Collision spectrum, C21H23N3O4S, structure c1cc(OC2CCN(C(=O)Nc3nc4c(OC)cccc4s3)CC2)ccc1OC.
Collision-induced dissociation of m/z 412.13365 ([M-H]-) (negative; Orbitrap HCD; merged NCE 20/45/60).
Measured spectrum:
41.99808(4%) [CNO-] 108.02119(100%) 123.04457(24%) [C7H7O2-] 162.99644(3%) [C7H3N2OS-] 164.00431(5%) [C7H4N2OS-] 179.02781(5%) [C8H7N2OS-] 190.99135(21%) [C8H3N2O2S-] 231.05908(3%) [C12H11N2OS-] 273.05728(3%) 288.08059(9%) [C14H14N3O2S-] 397.11152(3%) 412.13358(86%) [C21H22N3O4S-]
